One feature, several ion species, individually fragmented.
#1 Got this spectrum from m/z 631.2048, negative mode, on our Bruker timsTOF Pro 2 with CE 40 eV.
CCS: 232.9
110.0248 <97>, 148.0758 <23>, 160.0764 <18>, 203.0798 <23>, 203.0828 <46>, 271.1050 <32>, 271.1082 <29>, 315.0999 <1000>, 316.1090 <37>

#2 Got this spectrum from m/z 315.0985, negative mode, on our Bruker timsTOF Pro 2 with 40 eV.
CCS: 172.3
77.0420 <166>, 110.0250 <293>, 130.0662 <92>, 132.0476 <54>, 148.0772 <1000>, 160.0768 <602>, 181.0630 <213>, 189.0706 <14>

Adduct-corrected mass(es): 316.1060 from 631.2048 as [2M-H]-, 316.1058 from 315.0985 as [M-H]-.
FORMULA: C16H16N2O5
FRAGMENTS: from the [2M-H]- precursor, 315.0999 C16H15N2O5-; 203.0828 C11H11N2O2-; 110.0248 C5H4NO2-
SMILES: O=C(CCNC(=O)c1ccco1)NCc1ccc(C(=O)O)cc1
